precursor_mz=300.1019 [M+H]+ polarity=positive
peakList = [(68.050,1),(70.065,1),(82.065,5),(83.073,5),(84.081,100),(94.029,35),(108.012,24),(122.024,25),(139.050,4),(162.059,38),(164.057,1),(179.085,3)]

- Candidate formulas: C12H17N3O4S (+2.2 ppm), C7H18ClN7O2S (+5.0 ppm), C18H12F3N (+8.2 ppm), C9H21N3O4S2 (-9.1 ppm); 43 CHNOPSFCl formulas within 10 ppm
- Give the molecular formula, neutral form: C12H17N3O4S
- Fragment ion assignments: 162.059 C6H12NO2S+; 139.050 C6H7N2O2+; 122.024 C6H4NO2+; 108.012 C2H6NO2S+; 94.029 C5H4NO+; 84.081 C5H10N+; 83.073 C5H9N+; 82.065 C5H8N+
- Give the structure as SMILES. CS(=O)(=O)N1CCC(NC(=O)c2ncccc2O)CC1
- Which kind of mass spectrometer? Bruker timsTOF Pro 2
- Collision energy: 40 eV
- Collision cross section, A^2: 159.7
